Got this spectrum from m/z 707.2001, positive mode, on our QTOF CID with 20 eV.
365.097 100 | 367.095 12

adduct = [2M+Na]+
formula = C15H22N2O3S2
